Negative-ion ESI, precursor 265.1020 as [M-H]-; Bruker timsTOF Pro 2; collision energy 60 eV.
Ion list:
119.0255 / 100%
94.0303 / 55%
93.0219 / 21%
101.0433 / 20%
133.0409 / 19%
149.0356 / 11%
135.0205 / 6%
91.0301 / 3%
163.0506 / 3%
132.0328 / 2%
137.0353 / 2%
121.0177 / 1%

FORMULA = C13H18N2O2S
SMILES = O=C(NCCSC1CCCC1)c1ccc(O)nc1
